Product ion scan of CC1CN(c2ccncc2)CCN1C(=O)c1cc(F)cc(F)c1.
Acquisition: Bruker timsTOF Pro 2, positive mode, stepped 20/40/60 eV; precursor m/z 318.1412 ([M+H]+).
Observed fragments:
m/z	Relative intensity	ion
79.0421	2	C5H5N+
84.0812	4	C5H10N+
93.0578	7	C6H7N+
94.0592	4
95.0612	2
107.0608	6	C6H7N2+
108.0732	2
113.0202	9	C6H3F2+
119.0607	2	C7H7N2+
121.0763	5	C7H9N2+
135.0920	8	C8H11N2+
141.0155	27	C7H3F2O+
184.0572	6	C9H8F2NO+
224.0886	15	C12H12F2NO+
318.1425	100	C17H18F2N3O+
